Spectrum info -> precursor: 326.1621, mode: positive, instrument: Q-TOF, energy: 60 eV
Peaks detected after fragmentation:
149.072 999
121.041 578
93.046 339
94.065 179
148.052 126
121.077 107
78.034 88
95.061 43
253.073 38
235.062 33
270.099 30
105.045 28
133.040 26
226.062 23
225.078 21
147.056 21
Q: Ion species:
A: [M+H]+
Q: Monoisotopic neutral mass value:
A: 325.1539
Q: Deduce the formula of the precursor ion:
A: C17H20N5O2+
Q: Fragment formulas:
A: 253.073 C13H9N4O2+; 149.072 C8H9N2O+; 148.052 C7H6N3O+; 121.077 C7H9N2+; 121.041 C6H5N2O+; 95.061 C5H7N2+; 93.046 C5H5N2+; 78.034 C5H4N+
Q: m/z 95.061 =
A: C5H7N2+
Q: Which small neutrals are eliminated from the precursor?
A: C4H11N (diethylamine) to 253.073
Q: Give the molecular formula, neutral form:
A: C17H19N5O2
Q: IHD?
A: 11
Q: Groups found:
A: amide; benzene ring; pyridine; imidazole
Q: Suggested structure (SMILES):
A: CCN(CC)c1ccc(C(=O)Nc2ccc3[nH]c(=O)[nH]c3c2)cn1
